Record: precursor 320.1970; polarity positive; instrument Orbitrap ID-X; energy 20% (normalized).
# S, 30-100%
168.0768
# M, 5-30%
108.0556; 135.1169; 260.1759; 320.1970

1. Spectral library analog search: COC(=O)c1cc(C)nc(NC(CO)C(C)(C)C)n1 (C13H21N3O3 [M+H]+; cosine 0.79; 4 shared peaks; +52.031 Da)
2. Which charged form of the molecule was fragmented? [M+H]+
3. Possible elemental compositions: C17H25N3O3 (+0.4 ppm), C12H26ClN7O (+3.1 ppm), C14H26FN3O4 (-3.2 ppm), C11H26N7O2P (+3.6 ppm), C15H30NO4P (-4.8 ppm); 8 CHNOPSFCl formulas within 5 ppm
4. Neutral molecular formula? C17H25N3O3
5. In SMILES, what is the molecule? COC(=O)C1c2cn[nH]c2CN1C(=O)CCC1CCCCCC1
